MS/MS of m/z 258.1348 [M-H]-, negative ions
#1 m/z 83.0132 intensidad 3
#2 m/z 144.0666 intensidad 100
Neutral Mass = 259.1420
Formula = C12H21NO5
Smiles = COC(C)(C)CC(=O)N1CCOCC1CC(=O)O
Instrument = Bruker timsTOF Pro 2
Collision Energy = 20 eV
Ccs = 180.1
